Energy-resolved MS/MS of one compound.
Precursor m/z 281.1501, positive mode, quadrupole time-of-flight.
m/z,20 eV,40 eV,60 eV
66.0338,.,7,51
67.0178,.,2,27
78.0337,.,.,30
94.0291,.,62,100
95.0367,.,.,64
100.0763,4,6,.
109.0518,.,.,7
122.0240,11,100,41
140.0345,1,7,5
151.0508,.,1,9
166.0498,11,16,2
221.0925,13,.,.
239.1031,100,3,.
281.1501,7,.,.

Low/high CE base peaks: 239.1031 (C11H15N2O4+) / 94.0291 (C5H4NO+).
What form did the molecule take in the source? [M+H]+. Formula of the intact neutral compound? C14H20N2O4. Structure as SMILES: CC(C)OCC1CN(C(=O)c2cc[nH]c(=O)c2)CCO1.
